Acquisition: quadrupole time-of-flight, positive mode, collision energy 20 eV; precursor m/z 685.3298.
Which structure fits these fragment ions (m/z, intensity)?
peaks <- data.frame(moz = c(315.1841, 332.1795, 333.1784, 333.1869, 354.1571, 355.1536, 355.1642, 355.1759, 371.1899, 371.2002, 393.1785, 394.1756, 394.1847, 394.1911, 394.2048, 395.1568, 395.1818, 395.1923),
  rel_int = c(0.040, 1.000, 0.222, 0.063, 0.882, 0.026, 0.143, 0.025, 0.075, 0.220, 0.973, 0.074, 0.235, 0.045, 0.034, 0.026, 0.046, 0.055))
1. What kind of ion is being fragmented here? [2M+Na]+
2. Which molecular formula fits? C18H22FN3O2
3. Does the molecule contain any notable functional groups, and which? amide; benzene ring; pyrazole; aryl fluoride
4. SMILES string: Cc1cc(C)n(CC(=O)NC(c2ccc(F)cc2)C2CCCO2)n1
